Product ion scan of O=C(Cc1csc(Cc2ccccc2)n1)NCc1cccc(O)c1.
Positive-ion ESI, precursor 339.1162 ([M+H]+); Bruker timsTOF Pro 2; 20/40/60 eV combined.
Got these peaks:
- INTENSE (30-100%): 339.1166, 188.0534, 107.0493
- MODERATE (5-30%): 294.0945, 216.0483, 91.0543, 79.0543, 77.0386, 70.9951
- FAINT (0-5%): 322.0918, 144.0577, 138.0012
CCS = 186.1
